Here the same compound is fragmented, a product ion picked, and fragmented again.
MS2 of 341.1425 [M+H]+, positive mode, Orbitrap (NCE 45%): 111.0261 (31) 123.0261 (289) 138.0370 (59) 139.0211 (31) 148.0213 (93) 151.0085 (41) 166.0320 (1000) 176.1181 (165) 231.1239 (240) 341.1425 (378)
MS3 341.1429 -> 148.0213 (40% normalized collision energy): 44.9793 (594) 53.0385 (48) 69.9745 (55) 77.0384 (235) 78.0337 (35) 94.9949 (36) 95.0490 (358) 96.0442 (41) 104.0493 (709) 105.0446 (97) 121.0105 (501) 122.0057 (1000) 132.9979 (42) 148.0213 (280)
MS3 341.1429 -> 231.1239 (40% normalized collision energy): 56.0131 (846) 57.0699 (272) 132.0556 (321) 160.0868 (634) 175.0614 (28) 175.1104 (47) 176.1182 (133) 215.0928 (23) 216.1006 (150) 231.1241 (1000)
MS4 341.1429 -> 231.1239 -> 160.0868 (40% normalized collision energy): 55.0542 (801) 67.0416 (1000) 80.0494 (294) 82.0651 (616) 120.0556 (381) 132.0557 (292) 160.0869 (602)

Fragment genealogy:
C18H21N4OS+ -(C10H15N3O)-> C8H6NS+
C18H21N4OS+ -(C6H6S)-> C12H15N4O+ -(C3H5NO)-> C9H10N3+
Q: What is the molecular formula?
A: C18H20N4OS
Q: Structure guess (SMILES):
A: c12ccc(C(=O)N3CCc4sccc4C3)nn1cc(C(C)(C)C)n2
Q: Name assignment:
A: 2-tert-butyl-6-{4H,5H,6H,7H-thieno[3,2-c]pyridine-5-carbonyl}imidazo[1,2-b]pyridazine
